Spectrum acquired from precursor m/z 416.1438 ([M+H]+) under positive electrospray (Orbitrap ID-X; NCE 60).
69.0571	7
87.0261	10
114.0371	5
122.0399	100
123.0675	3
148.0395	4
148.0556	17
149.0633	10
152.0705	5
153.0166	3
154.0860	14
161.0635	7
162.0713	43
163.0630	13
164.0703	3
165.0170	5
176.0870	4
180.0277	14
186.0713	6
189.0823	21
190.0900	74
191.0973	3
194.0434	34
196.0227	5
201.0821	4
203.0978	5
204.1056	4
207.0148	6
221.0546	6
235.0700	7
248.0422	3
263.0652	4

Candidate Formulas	C21H22FN3O3S (-0.2 ppm), C22H26NO3PS (-1.4 ppm), C15H28Cl2FN5OS (-2.5 ppm), C10H24F3N5O7S (+4.0 ppm); 82 CHNOPSFCl formulas within 5 ppm
Formula	C21H22FN3O3S
Fragments	189.0823 C11H10FN2+, 162.0713 C10H9FN+, 122.0399 C7H5FN+
Groups	amide; methoxy; thioether; benzene ring; aryl fluoride
Smiles	COc1ccc(NC(=O)CSC2=NC(C)(C)N=C2c2cccc(F)c2)cc1OC
